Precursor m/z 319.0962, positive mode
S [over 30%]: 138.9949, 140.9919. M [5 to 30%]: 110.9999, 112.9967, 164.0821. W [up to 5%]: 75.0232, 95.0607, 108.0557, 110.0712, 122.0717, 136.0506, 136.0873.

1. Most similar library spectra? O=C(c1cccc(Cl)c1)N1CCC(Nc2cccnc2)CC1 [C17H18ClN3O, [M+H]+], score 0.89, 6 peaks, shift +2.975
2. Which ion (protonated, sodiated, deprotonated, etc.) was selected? [M+H]+
3. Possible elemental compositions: C12H18N2O6S (+1.2 ppm), C15H15ClN4O2 (+1.8 ppm), C13H11F5N4 (-4.6 ppm), C8H17F2N4O5P (-4.8 ppm); 75 CHNOPSFCl formulas within 10 ppm
4. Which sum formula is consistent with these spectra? C15H15ClN4O2
5. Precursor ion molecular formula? C15H16ClN4O2+
6. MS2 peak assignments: 164.0821 C8H10N3O+; 138.9949 C7H4ClO+; 136.0506 C6H6N3O+; 110.9999 C6H4Cl+; 110.0712 C5H8N3+
7. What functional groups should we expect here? amide; lactam; benzene ring; pyrazole; aryl chloride
8. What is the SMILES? Cn1cc(N2CCC(NC(=O)c3ccccc3Cl)C2=O)cn1
9. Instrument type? Bruker timsTOF Pro 2
10. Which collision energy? 40 eV
11. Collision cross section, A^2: 171.8
